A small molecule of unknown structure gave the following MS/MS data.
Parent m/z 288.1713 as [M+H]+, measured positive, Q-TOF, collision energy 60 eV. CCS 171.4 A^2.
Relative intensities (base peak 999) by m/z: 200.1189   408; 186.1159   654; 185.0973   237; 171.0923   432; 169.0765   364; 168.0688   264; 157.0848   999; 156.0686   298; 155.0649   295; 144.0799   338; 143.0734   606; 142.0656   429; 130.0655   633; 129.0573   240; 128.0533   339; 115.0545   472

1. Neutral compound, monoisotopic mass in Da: 287.1634
2. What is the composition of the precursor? C16H22N3O2+
3. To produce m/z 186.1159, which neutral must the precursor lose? C4H8NO2
4. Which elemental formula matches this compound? C16H21N3O2
5. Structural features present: amide, aniline nitrogen, benzene ring, pyridine
6. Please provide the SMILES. CCOCC(=O)NCc1cc(N(C)C)nc2ccccc12
